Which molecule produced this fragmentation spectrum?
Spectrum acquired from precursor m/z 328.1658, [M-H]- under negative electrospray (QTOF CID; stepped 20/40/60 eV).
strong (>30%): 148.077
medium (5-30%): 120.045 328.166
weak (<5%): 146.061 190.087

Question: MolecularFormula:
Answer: C18H23N3O3
Question: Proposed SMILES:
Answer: C(=O)(CCCc1nc(CCC)no1)N1CCCc2cccc(O)c21
